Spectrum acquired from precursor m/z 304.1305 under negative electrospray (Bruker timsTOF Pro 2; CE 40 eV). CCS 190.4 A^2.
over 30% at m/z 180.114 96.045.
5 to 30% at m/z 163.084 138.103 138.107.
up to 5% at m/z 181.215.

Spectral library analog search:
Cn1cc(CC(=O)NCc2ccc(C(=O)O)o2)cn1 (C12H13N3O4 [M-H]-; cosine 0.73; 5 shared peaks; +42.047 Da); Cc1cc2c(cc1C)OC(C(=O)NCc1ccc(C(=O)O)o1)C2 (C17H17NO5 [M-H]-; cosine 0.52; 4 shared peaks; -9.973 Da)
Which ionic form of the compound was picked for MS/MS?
[M-H]-
Which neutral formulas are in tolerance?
C15H19N3O4 (+0.7 ppm), C10H22F3N3O2S (-2.3 ppm), C14H22F2NO2P (+7.1 ppm), C13H16FN7O (-7.4 ppm); 26 CHNOPSFCl formulas within 10 ppm
Elemental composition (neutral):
C15H19N3O4
Key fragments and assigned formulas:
180.114 C9H14N3O-, 138.103 C7H12N3-, 96.045 C5H6NO-
Assigned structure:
Cc1nn(C)c(C)c1CCC(=O)NCc1ccc(C(=O)O)o1
